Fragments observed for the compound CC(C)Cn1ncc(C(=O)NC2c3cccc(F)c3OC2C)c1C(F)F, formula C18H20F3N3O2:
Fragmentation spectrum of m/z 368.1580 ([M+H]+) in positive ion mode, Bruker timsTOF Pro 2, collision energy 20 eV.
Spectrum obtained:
abundant [above 30% of base peak]: 142.041 [C5H5FN3O+],151.056 [C9H8FO+],162.048 [C5H6F2N3O+],312.096 [C14H13F3N3O2+],368.159 [C18H21F3N3O2+] | low abundance [below 5%]: 122.035
